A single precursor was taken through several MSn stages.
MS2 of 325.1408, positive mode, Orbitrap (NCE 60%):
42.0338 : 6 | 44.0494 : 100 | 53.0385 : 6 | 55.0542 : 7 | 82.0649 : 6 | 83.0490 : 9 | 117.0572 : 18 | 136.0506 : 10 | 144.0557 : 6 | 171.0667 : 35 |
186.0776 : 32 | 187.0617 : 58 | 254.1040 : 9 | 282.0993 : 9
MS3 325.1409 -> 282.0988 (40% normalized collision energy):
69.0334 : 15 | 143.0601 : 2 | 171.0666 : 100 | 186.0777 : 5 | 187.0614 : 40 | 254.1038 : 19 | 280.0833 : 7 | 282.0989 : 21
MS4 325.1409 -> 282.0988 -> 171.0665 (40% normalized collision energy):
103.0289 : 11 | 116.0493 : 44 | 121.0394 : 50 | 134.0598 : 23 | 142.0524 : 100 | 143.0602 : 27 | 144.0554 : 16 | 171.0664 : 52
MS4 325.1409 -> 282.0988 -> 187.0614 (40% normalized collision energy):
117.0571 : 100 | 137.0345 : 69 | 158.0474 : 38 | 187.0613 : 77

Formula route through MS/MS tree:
C16H17N6O2+ -(C2H5N)-> C14H12N5O2+
{"adduct": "[M+H]+", "formula": "C16H16N6O2", "smiles": "c1cnn(-c2cc(-c3noc(C45CNCC4COC5)n3)ccn2)c1"}
